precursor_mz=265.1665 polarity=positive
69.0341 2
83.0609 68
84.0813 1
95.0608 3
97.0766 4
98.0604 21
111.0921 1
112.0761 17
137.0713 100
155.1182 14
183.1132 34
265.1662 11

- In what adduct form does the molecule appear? [M+H]+
- Molecular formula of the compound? C13H20N4O2
- Assign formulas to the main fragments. 183.1132 C9H15N2O2+; 137.0713 C7H9N2O+; 112.0761 C6H10NO+; 98.0604 C5H8NO+; 83.0609 C4H7N2+
- Candidate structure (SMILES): Cc1cnn(CCC(=O)N2CCNC(=O)C2(C)C)c1
- MS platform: Bruker timsTOF Pro 2
- Energy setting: stepped 20/40/60 eV
- CCS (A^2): 164.5
